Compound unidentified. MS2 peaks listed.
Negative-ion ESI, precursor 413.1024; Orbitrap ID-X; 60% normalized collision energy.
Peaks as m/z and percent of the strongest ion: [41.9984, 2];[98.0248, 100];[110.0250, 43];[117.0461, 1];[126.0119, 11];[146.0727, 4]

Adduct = [M+HCOO]-
Neutral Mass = 368.1040
Precursor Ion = C20H18ClN4O4-
Fragments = 146.0727 C8H8N3-; 126.0119 C6H5ClN-; 110.0250 C5H4NO2-; 98.0248 C4H4NO2-
Formula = C19H17ClN4O2
Smiles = O=C(NCc1nc2ccccc2[nH]1)C1CC(=O)N(c2ccc(Cl)cc2)C1
